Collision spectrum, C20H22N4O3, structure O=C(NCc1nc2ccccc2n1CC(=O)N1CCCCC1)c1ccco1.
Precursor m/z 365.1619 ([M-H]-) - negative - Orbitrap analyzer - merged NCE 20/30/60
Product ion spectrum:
big peaks (over 30%): m/z 144.0560 / 212.0459 / 280.0722 / 365.1614
mid-size peaks (5 to 30%): m/z 41.9981 / 142.0401 / 252.0782 / 297.1359
